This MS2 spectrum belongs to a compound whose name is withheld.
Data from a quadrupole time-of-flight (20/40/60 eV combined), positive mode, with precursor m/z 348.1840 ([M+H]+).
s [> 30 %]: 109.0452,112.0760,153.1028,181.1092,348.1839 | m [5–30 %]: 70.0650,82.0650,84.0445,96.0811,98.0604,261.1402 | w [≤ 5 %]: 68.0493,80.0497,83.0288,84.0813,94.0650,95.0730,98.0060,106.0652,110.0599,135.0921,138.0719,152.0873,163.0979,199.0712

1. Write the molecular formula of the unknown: C17H22FN5O2
2. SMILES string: CN(Cc1ccccc1F)C(=O)CN1CCC(O)(Cn2ccnn2)C1
